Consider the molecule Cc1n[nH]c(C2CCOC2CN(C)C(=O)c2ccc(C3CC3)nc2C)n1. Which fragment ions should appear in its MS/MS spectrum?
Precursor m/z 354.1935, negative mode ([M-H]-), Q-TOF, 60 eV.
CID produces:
strong (>30%): 132.082
medium (5-30%): 149.084 134.072 122.073
weak (<5%): 130.066 121.064 119.048 108.056
CCS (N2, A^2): 187.8
